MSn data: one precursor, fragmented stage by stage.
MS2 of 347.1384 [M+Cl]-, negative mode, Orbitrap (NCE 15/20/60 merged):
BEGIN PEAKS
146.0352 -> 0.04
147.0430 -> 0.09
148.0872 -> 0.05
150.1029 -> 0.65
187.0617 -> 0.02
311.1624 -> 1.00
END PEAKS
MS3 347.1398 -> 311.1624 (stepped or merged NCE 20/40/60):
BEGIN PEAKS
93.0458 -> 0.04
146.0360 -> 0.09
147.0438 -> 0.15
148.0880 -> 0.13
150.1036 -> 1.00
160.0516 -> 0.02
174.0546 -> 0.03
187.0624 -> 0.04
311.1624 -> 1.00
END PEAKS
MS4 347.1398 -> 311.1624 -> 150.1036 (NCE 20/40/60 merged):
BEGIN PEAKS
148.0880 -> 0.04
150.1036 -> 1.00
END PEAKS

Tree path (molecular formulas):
C16H20ClN6O- -(ClH)-> C16H19N6O- -(C8H7N3O)-> C8H12N3-
Question: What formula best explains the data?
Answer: C16H20N6O
Question: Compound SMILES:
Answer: C1CN(Cc2nc3nc(OC)ccc3[nH]2)CCC1c1ncc[nH]1
